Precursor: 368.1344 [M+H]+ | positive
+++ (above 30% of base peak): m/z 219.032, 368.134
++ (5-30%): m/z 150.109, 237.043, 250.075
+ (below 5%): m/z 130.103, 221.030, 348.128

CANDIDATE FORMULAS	C10H22Cl2F3N7 (+1.5 ppm), C18H20ClF2N3O (+2.3 ppm), C17H25Cl2F2NO (-2.7 ppm), C13H20F3N5O2S (-5.1 ppm), C14H27ClN3O2PS (+5.8 ppm); 88 CHNOPSFCl formulas within 10 ppm
FORMULA	C18H20ClF2N3O
PRECURSOR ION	C18H21ClF2N3O+
SMILES	O=C(c1nc(-c2cccc(Cl)c2)[nH]c1C)N(C)C1CCC(F)(F)CC1
INSTRUMENT	Bruker timsTOF Pro 2
COLLISION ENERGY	20 eV
CCS	194.8
